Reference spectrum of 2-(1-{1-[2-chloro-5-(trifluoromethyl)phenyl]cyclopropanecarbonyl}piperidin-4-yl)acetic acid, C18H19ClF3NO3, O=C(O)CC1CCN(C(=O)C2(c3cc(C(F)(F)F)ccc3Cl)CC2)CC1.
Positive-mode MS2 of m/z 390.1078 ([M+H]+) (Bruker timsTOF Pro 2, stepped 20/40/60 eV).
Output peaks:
Dominant [> 30 %]	183.0425,219.0192,390.1088
Intermediate [5–30 %]	81.0700,82.0654,85.0649,115.0546,152.0713,164.0439,184.0499,193.0033,199.0129,247.0139,362.1138
